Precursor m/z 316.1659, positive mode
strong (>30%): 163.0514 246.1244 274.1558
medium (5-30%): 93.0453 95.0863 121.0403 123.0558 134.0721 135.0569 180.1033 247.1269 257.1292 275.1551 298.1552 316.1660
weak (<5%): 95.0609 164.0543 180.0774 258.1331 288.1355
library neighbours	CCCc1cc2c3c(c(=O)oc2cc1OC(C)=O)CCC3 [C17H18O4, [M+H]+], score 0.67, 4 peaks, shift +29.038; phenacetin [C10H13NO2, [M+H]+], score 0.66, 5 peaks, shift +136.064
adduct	[M+H]+
formula	C17H21N3O3
groups	amide, pyridine, pyrrolidine
smiles	CC(=O)Nc1cc(C(=O)N2CC3(CCC3)C3COCC32)ccn1
instrument	Bruker timsTOF Pro 2
collision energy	40 eV
ccs	180.9
